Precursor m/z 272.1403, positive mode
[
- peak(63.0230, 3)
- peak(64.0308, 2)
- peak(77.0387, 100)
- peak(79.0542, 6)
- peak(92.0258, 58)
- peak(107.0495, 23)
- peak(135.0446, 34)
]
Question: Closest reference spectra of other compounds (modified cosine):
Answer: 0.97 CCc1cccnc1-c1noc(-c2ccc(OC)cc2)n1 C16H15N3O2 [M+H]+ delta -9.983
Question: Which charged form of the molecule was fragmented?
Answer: [M+H]+
Question: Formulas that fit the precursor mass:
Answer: C15H17N3O2 (+3.5 ppm), C9H19F2N3O4 (-4.9 ppm), C7H21N5O4S (+5.9 ppm), C10H17F4N3O (+8.3 ppm); 19 CHNOPSFCl formulas within 10 ppm
Question: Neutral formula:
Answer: C15H17N3O2
Question: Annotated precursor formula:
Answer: C15H18N3O2+
Question: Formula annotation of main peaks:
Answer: 135.0446 C8H7O2+, 92.0258 C4H2N3+, 77.0387 C6H5+
Question: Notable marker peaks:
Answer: 135.0446 = methylenedioxybenzyl or methoxybenzoyl; 77.0387 = phenyl
Question: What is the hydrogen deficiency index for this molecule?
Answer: 9
Question: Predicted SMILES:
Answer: COc1ccc(C(=O)Nc2[nH]nc(C3CC3)c2C)cc1
Question: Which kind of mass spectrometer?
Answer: Bruker timsTOF Pro 2
Question: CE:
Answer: 60 eV
Question: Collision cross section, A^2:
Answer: 166.2
